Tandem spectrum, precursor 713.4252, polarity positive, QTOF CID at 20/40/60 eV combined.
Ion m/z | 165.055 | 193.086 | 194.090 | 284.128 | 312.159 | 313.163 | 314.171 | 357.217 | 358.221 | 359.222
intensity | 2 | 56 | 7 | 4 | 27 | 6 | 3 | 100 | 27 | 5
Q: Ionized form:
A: [2M+H]+
Q: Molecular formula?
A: C21H28N2O3
Q: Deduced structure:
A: CCOc1ccc(C(=O)Nc2cc(CN(C)C)ccc2C)cc1OCC
